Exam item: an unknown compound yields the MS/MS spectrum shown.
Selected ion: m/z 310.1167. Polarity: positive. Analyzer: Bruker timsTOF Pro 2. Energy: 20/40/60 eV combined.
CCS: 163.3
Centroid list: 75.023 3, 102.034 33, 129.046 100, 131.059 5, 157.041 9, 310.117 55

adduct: [M+H]+
formula: C15H14F3N3O
smiles: FC(F)(F)C1CCCN(C(=O)c2cnc3ccccc3n2)C1
